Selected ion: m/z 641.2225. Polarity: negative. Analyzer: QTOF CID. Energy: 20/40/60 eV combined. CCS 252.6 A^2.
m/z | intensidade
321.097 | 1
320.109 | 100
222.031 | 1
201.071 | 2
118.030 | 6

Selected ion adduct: [2M-H]-. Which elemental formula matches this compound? C15H19N3O3S. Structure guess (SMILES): Oc1ccc(-c2nnc(NCCC3(O)CCOCC3)s2)cc1.
